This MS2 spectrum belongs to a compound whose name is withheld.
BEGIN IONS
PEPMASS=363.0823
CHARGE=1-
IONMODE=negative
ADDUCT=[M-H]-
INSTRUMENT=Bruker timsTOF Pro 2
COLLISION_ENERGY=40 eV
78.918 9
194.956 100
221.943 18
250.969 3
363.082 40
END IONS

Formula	C16H21BrN4O
Smiles	CC1CCCN(CCNC(=O)c2c[nH]c3ncc(Br)cc23)C1
